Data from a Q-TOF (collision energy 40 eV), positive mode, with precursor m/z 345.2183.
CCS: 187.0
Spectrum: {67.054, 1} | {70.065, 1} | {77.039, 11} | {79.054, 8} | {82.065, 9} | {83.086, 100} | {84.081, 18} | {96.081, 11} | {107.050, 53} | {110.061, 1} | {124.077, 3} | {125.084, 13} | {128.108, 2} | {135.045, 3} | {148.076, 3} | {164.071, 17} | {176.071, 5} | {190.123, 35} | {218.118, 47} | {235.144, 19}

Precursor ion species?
[M+H]+
Predicted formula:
C20H28N2O3
What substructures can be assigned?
amide, benzene ring, piperidine
Structure, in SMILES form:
O=C(NC1CCN(C(=O)COc2ccccc2)CC1)C1CCCCC1
